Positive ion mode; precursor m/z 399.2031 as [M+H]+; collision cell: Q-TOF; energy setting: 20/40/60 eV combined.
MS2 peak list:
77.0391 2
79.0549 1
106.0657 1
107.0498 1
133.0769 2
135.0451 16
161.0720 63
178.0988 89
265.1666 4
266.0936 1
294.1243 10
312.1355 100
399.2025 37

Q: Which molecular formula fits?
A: C21H26N4O4
Q: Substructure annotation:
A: amide; phenol; benzene ring; morpholine; pyrazole
Q: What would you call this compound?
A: 2-hydroxy-3-methyl-N-{[3-(morpholine-4-carbonyl)-4H,5H,6H,7H-pyrazolo[1,5-a]pyridin-5-yl]methyl}benzamide
Q: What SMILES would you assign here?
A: Cc1cccc(C(=O)NCC2CCn3ncc(C(=O)N4CCOCC4)c3C2)c1O
